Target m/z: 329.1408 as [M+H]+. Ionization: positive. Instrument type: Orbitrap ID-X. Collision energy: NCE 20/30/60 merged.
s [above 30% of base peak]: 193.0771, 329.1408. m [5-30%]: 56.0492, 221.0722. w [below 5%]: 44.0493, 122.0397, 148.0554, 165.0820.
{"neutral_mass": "328.1336", "precursor_ion": "C17H18FN4O2+", "fragments": "221.0722 C11H10FN2O2+; 193.0771 C10H10FN2O+; 56.0492 C3H6N+", "formula": "C17H17FN4O2", "rdbe": "11", "groups": "amide; urea; benzene ring; pyridine; aryl fluoride", "smiles": "O=C(CN1CCN(c2ccc(F)cc2)C1=O)NCc1ccccn1"}
